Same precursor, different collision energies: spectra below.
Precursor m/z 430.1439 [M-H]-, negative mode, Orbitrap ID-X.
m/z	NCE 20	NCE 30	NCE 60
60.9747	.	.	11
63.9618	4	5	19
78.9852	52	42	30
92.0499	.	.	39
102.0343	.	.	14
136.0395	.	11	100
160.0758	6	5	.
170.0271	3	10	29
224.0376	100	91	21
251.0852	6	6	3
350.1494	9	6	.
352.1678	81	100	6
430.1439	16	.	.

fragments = 352.1678 C20H22N3O3-; 224.0376 C10H10NO3S-; 170.0271 C7H8NO2S-; 102.0343 C7H4N-; 92.0499 C6H6N-; 78.9852 CH3O2S-; 63.9618 O2S-; 60.9747 CHOS-
formula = C21H25N3O5S
smiles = c1cccc(C(=O)N2CCOCC2)c1NC(=O)C(C)N(c1ccccc1)S(C)(=O)=O
name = 2-[(methylsulfonyl)anilino]-N-[2-(4-morpholinylcarbonyl)phenyl]propanamide
